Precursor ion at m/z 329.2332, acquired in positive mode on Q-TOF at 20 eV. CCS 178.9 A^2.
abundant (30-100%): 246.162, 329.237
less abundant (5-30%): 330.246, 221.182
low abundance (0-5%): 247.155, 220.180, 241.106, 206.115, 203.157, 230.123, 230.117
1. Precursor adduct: [M+H]+
2. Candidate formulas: C19H28N4O (-1.2 ppm), C11H30ClFN8 (-2.1 ppm), C18H33ClN2O (-6.8 ppm), C19H33FOS (+7.0 ppm), C11H29FN6O4 (+7.6 ppm); 14 CHNOPSFCl formulas within 10 ppm
3. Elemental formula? C19H28N4O
4. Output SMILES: CN1CCN(Cc2ccccc2CNC(=O)NC2CC=CC2)CC1
5. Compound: 3-(cyclopent-3-en-1-yl)-1-({2-[(4-methylpiperazin-1-yl)methyl]phenyl}methyl)urea
